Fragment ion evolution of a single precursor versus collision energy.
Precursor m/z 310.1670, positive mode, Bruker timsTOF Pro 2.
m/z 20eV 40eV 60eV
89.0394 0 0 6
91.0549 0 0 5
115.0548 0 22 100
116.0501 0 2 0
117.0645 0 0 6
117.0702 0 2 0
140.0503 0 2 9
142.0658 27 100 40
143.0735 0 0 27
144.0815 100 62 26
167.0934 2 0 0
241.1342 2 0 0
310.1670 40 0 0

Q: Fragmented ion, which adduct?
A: [M+H]+
Q: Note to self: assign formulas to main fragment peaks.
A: 144.0815 C10H10N+; 143.0735 C10H9N+; 142.0658 C10H8N+
Q: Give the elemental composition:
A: C17H19N5O
Q: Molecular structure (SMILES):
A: n1(CC2CN(Cc3cnc4ccccc4c3)CCO2)ccnn1
